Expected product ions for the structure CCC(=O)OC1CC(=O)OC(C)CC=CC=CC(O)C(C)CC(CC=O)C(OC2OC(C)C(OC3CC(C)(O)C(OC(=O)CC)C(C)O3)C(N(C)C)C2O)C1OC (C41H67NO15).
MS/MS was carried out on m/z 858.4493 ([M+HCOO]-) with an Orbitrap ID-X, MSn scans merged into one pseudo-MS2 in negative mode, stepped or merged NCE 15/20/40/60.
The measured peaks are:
73.0290; 100 = C3H5O2- | 129.0550; 46 = C6H9O3- | 173.0809; 36 = C8H13O4- | 101.0603; 34 = C5H9O2- | 217.1070; 17 = C10H17O5- | 172.0972; 14 = C8H14NO3- | 71.0500; 9 = C4H7O- | 113.0479; 8 = C5H7NO2-
